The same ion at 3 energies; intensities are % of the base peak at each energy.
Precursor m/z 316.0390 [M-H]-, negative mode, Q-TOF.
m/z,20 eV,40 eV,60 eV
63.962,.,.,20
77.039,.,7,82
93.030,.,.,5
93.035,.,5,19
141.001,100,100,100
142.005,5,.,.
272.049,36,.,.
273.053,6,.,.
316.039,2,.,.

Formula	C14H11N3O4S
Name	5-benzenesulfonamido-1H-indazole-3-carboxylic acid
Smiles	O=C(O)c1n[nH]c2ccc(NS(=O)(=O)c3ccccc3)cc12
